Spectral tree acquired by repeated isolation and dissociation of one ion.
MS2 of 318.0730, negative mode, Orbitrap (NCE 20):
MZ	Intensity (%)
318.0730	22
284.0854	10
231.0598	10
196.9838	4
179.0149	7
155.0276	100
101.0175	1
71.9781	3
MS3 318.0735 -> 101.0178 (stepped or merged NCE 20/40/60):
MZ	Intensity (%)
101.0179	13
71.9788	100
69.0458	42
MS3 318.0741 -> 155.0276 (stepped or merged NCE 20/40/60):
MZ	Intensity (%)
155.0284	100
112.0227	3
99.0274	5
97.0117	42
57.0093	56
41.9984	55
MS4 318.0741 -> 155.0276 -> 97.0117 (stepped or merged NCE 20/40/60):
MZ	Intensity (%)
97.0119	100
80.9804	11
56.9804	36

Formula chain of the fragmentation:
C15H16N3OS2- -(C12H11NOS)-> C3H5N2S-
C15H16N3OS2- -(C9H9NS)-> C6H7N2OS- -(CH2N2O)-> C5H5S-
How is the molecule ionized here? [M-H]-. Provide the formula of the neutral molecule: C15H17N3OS2. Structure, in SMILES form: Cc1cc(C(=O)NNC(=S)NC(C)c2ccccc2)cs1.
